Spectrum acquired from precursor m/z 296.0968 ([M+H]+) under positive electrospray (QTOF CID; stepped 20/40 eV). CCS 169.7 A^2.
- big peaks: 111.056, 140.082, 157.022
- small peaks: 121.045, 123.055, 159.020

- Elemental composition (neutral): C14H15ClFN3O
- Best-matching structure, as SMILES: CC(NCc1nnc(C2CC2)o1)c1ccc(F)cc1Cl
